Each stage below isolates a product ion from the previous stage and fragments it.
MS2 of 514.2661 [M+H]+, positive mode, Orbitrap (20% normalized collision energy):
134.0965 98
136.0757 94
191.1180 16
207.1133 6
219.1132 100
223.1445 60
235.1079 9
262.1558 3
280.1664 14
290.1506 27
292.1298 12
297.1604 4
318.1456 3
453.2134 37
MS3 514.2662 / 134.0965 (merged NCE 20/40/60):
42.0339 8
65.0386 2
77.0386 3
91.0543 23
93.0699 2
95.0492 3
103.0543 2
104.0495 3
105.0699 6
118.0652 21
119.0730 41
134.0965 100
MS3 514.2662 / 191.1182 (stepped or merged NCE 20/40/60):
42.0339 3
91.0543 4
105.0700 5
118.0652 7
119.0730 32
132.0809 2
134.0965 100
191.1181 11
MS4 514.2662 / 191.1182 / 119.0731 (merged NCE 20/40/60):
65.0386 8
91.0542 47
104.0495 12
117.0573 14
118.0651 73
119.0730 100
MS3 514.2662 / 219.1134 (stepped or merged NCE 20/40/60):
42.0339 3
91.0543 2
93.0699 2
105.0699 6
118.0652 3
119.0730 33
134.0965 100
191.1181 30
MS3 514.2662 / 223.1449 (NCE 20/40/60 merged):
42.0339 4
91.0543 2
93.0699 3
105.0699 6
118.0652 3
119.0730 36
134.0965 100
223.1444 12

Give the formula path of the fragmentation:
C26H36N5O6+, minus C17H24N4O6 gives C9H12N+
C26H36N5O6+, minus C15H21N3O5 gives C11H15N2O+, minus C3H6NO gives C8H9N+
C26H36N5O6+, minus C14H21N3O4 gives C12H15N2O2+
C26H36N5O6+, minus C14H17N3O4 gives C12H19N2O2+
Question: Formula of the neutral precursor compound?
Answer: C26H35N5O6
Question: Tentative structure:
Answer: c1(CC(C(=O)NCCO)N(C)C(=O)CNC(=O)C(C)NC(=O)C(N)Cc2ccc(O)cc2)ccccc1
Question: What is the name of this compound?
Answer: DAMGO
